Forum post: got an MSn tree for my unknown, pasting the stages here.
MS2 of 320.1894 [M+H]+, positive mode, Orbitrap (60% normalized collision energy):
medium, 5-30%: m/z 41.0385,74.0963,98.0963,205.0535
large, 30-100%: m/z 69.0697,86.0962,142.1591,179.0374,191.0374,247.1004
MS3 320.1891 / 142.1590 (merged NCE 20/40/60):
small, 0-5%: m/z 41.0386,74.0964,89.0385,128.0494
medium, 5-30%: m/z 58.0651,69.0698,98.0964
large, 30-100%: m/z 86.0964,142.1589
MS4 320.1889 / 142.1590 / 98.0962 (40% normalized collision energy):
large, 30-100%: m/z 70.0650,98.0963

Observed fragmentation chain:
C18H27ClN3+, minus C9H7ClN2 gives C9H20N+, minus C3H8 gives C6H12N+
- Which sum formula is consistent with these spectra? C18H26ClN3
- Any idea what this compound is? Chloroquine
- Give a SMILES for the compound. CCN(CC)CCCC(C)Nc1ccnc2cc(Cl)ccc12
